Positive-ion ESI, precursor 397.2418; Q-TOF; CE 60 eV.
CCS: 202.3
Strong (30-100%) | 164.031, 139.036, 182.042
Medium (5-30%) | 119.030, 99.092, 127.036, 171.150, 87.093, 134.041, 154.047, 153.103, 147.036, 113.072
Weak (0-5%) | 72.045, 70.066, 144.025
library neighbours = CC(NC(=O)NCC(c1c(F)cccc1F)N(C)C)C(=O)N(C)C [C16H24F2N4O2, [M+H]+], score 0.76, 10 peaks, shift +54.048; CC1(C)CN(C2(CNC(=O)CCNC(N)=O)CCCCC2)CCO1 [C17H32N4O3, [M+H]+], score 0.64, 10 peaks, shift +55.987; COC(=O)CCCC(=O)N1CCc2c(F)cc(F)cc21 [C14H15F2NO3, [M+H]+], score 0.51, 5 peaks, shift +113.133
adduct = [M+H]+
formula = C20H30F2N4O2
smiles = CN(C)C(CNC(=O)N1CCN(C2CCOCC2)CC1)c1c(F)cccc1F
